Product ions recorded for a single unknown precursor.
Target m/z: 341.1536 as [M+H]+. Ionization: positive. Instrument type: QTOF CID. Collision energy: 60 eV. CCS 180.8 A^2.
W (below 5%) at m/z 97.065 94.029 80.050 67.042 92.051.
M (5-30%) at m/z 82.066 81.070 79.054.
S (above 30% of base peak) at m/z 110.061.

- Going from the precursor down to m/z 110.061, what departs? C10H17NO3S
- Chemical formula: C16H24N2O4S
- Please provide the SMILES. Cc1ncccc1OC1CCN(S(=O)(=O)CCC2CCCO2)C1
